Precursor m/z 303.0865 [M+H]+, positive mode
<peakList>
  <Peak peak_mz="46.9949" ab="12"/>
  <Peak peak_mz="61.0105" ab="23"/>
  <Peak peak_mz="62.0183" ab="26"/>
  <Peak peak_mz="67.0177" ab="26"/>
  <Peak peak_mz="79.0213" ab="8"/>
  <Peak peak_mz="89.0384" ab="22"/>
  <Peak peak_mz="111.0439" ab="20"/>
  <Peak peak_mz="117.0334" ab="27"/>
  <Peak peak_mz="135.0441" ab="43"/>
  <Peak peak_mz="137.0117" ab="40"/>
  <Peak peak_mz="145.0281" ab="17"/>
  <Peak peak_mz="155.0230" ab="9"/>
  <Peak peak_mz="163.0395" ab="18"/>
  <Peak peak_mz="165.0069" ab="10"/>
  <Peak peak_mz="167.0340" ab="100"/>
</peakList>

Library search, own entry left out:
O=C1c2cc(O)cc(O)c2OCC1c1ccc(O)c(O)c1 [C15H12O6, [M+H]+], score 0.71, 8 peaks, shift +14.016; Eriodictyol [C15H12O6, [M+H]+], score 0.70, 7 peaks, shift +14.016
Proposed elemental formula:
C16H14O6
Q: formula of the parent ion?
C16H15O6+
Anyone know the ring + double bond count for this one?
10
Title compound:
Blumeatin
Inferred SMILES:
COc1cc(O)c2c(c1)OC(c1cc(O)cc(O)c1)CC2=O
Taxa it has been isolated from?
Vitex agnus-castus, Dodonaea viscosa
Instrument:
Orbitrap ID-X
Energy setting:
NCE 60%
